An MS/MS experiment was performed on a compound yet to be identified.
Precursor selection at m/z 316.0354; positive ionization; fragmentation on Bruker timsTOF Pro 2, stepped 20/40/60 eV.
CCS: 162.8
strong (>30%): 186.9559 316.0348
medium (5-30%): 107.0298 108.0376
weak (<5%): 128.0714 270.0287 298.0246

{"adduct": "[M+H]+", "neutral_mass": "315.0270", "precursor_ion": "C13H16BrFNO2+", "fragments": "186.9559 C7H5BrF+; 108.0376 C7H5F+; 107.0298 C7H4F+", "formula": "C13H15BrFNO2", "groups": "carboxylic acid, tertiary amine, benzene ring, piperidine, aryl fluoride, aryl bromide", "smiles": "C1CCN(Cc2ccc(Br)cc2F)CC1C(=O)O"}
